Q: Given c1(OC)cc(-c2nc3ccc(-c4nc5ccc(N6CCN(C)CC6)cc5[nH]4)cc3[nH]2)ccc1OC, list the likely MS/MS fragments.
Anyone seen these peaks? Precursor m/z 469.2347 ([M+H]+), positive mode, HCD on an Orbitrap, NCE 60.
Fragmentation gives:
big peaks [30-100%]: m/z 177.051, 197.058, 224.068, 453.205
mid-size peaks [5-30%]: m/z 425.210
